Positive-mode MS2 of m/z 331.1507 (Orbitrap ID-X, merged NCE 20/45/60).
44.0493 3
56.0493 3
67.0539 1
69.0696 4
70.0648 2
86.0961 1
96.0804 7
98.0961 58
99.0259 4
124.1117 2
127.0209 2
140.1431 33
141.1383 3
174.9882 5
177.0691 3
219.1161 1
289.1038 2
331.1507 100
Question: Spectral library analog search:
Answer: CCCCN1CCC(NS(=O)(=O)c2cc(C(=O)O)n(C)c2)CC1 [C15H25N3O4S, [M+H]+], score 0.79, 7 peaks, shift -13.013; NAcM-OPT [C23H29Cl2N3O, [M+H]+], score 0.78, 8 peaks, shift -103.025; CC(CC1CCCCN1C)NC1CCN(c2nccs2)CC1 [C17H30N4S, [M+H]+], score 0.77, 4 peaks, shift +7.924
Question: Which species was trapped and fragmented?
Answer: [M+H]+
Question: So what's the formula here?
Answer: C15H26N2O2S2
Question: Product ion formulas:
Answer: 140.1431 C9H18N+, 98.0961 C6H12N+, 96.0804 C6H10N+
Question: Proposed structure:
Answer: CCc1ccc(S(=O)(=O)NCC2CCN(C(C)C)CC2)s1
